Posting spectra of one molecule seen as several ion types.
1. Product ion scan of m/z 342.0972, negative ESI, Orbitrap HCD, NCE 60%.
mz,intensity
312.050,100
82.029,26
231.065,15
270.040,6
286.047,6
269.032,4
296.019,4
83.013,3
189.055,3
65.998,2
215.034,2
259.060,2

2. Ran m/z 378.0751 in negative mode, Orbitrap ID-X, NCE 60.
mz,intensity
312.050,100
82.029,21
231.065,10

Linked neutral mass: 343.1045 from 342.0972 as [M-H]-; 343.1057 from 378.0751 as [M+Cl]-
What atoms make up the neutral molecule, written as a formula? C18H17NO6. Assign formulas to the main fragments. from the [M+Cl]- precursor, 312.050 C16H10NO6-; 82.029 C4H4NO-. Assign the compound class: Benzenoids / Benzene and substituted derivatives. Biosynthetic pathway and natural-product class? Polyketides; Aromatic polyketides; Usnic acid and derivatives. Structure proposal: c12c(C(C)=O)c(O)c(C)c(O)c1C1(C)C(=O)C(=C(C)N)C(=O)C=C1O2. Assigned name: Usenamine A.
